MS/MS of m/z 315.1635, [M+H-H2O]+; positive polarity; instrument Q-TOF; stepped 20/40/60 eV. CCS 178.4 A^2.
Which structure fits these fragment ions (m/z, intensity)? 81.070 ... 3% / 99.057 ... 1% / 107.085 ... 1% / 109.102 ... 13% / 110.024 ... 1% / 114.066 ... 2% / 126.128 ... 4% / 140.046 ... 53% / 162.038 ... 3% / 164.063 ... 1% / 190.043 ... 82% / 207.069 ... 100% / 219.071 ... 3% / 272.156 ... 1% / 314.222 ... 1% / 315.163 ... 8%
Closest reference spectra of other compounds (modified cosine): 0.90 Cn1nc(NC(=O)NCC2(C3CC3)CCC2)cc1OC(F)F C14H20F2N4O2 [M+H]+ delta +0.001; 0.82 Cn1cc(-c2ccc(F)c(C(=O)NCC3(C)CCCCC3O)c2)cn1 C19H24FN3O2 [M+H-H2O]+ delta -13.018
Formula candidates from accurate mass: C14H22F2N4O3 (+2.4 ppm), C12H27F2N2O4P (-2.6 ppm), C12H22ClFN8 (+8.4 ppm), C20H20N4O (+9.3 ppm); 37 CHNOPSFCl formulas within 10 ppm
Write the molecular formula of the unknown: C14H22F2N4O3
Q: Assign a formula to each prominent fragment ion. 207.069 C6H9F2N4O2+; 190.043 C6H6F2N3O2+; 140.046 C5H6N3O2+
Give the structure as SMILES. Cn1nc(NC(=O)NCC2(O)CCCCCC2)cc1OC(F)F
